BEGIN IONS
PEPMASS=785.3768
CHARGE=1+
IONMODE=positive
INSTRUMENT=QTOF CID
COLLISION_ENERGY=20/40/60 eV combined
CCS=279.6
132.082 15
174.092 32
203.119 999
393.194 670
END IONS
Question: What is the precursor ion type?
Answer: [2M+H]+
Question: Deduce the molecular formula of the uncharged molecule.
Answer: C22H24N4O3
Question: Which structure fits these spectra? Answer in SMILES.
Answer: CCOc1ccc(-c2noc(CN3CCc4c(cccc4NC(C)=O)C3)n2)cc1
